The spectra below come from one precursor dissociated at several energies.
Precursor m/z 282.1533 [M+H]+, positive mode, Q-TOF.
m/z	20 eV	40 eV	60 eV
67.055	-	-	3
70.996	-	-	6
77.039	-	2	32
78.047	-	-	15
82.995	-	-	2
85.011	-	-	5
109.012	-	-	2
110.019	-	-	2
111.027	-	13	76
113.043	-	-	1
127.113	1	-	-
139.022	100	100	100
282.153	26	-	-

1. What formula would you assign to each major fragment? 139.022 C7H7OS+; 111.027 C6H7S+; 78.047 C6H6+
2. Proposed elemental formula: C15H23NO2S
3. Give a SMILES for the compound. Cc1cc(C(=O)NCCCC2CCCCO2)c(C)s1
